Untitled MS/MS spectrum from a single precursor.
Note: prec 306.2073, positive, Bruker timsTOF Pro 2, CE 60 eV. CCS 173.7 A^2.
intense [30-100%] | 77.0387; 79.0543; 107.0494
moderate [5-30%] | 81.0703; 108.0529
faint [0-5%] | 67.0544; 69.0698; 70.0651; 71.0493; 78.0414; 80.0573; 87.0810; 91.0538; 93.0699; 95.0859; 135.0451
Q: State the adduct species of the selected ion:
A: [M+H]+
Q: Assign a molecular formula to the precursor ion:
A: C18H28NO3+
Q: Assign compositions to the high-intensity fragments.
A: 107.0494 C7H7O+; 95.0859 C7H11+; 81.0703 C6H9+; 79.0543 C6H7+; 77.0387 C6H5+
Q: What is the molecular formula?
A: C18H27NO3
Q: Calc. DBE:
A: 6
Q: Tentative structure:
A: C1CCOC(C(C)(C)C)C1CNC(=O)Cc1ccccc1O
